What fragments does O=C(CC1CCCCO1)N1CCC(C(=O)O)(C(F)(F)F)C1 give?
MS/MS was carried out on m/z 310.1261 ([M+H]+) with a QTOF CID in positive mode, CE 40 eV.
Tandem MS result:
67.0549	6	C5H7+
79.0549	6
81.0707	15	C6H9+
85.0291	9	C4H5O2+
85.0654	100	C5H9O+
98.0402	4
109.0650	5	C7H9O+
118.0462	8	C5H6F2N+
127.0756	5	C7H11O2+
137.0216	4	C5H4F3O+
138.0531	14	C5H7F3N+
146.0418	73
155.0316	7	C5H6F3O2+
166.0479	38	C6H7F3NO+
184.0582	82	C6H9F3NO2+
210.0376	11	C7H7F3NO3+
